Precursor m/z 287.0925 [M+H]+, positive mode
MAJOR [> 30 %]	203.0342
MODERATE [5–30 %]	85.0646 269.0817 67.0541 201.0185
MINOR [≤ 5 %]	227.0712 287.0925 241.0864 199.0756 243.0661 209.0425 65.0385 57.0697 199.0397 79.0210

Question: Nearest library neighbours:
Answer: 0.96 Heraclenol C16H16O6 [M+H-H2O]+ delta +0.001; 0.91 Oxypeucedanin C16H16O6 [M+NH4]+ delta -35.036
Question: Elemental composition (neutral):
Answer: C16H14O5
Question: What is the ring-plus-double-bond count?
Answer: 10
Question: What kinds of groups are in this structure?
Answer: benzene ring, furan, epoxide
Question: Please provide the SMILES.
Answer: CC1(C)OC1COc1c2occc2cc2ccc(=O)oc12
Question: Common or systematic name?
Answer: Heraclenin
Question: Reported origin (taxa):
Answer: Prangos uloptera, Ammi majus, Stauranthus perforatus, among others
Question: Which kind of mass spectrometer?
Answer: Orbitrap ID-X
Question: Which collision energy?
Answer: NCE 15%
